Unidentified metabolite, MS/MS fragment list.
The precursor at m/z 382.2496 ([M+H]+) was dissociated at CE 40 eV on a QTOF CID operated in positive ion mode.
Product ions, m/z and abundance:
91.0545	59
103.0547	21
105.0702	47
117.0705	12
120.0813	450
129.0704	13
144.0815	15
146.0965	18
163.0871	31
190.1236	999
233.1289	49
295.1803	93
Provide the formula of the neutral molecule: C23H31N3O2
Identify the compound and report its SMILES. CC(CCc1ccccc1)NC(=O)NC(CN1CCOCC1)c1ccccc1
